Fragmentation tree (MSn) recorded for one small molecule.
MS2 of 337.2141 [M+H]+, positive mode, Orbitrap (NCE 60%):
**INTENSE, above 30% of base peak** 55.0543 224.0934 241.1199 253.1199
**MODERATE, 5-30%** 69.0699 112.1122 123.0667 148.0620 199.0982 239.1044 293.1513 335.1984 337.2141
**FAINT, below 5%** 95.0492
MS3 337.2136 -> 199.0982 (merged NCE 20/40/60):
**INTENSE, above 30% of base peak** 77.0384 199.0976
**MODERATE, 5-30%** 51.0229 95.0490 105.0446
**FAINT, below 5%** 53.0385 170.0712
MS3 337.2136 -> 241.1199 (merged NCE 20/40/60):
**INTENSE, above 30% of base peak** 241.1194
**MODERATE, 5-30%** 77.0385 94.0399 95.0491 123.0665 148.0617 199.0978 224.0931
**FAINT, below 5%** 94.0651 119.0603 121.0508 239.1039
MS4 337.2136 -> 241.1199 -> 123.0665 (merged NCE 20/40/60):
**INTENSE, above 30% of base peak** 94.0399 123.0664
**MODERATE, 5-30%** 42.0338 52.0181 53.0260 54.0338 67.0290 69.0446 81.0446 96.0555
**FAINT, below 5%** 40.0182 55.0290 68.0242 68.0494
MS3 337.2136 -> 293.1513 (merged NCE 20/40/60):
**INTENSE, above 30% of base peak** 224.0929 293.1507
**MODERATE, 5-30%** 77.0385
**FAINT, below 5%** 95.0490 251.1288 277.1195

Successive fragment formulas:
C19H25N6+ -(C8H14N2)-> C11H11N4+
C19H25N6+ -(C7H12)-> C12H13N6+
C19H25N6+ -(C3H8)-> C16H17N6+
Question: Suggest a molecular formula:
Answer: C19H24N6
Question: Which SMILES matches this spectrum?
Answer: CC1CC(C)CN(c2nc(Nc3ccccc3)c3cnn(C)c3n2)C1
